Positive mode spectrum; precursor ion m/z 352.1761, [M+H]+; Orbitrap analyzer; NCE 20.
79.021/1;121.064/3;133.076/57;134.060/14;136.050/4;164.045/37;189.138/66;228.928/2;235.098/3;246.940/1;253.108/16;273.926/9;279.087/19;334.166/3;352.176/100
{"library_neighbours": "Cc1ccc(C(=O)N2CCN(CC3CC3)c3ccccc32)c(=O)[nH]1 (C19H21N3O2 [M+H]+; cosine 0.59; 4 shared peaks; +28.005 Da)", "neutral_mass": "351.1695", "candidate_formulas": "C16H25ClF3N3 (-0.2 ppm), C11H22F5N5O2 (-1.5 ppm), C19H21N5O2 (-2.0 ppm), C13H26ClF4N3O (-3.5 ppm), C12H26N5O5P (+4.7 ppm); 21 CHNOPSFCl formulas within 5 ppm", "formula": "C19H21N5O2", "fragments": "279.087 C15H11N4O2+, 189.138 C12H17N2+, 133.076 C8H9N2+", "rdbe": "12", "smiles": "Cc1cc(C(=O)NCC(C)C)ccc1NC(=O)c1ccc2[nH]ncc2n1"}
